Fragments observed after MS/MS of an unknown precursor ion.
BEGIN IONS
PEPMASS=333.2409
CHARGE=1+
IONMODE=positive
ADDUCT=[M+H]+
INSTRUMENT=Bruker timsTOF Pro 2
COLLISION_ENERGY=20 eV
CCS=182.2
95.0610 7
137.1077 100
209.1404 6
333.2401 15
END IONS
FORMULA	C17H28N6O
SMILES	Cc1nn(C(C)C)cc1CN1CCCC(O)(Cc2nncn2C)C1
